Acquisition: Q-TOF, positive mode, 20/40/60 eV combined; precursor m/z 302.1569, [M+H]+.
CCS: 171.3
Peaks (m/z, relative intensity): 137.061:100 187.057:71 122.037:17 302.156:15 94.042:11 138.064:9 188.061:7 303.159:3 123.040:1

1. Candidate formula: C15H21F2NO3
2. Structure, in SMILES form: COc1cc(CN2CC(C)OC(C)C2)ccc1OC(F)F
